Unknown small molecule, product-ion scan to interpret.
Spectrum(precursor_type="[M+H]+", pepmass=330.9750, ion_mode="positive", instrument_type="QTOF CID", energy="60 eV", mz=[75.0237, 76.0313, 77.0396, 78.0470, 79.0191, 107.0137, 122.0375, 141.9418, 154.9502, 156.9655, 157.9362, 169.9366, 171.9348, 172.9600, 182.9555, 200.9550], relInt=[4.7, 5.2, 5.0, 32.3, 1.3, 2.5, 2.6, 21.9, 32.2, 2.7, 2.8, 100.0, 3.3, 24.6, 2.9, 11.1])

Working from [M+H]+: M = 330.9750 - 1.0073 = 329.9677 Da.
Allowing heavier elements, C11H11BrN2O3S fits at +1.1 ppm (RDBE 7).
Top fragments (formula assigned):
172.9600 C6H6BrO+, loss of C5H6N2O2S
169.9366 C6H3BrO+, loss of C5H9N2O2S
154.9502 C6H4Br+, loss of C5H8N2O3S
141.9418 C5H3Br+, loss of C6H9N2O3S
78.0470 C6H6+, loss of C5H6BrN2O3S
77.0396 C6H5+, loss of C5H7BrN2O3S; phenyl
76.0313 C6H4+, loss of C5H8BrN2O3S
Give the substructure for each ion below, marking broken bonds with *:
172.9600 *Oc1cc(Br)ccc1*
169.9366 *Oc1cc(Br)ccc1*
154.9502 *c1ccc(Br)cc1*
Taken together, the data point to 1-(4-bromo-2-methoxybenzenesulfonyl)-3-methyl-1H-pyrazole (C11H11BrN2O3S; COc1cc(Br)ccc1S(=O)(=O)n1ccc(C)n1).
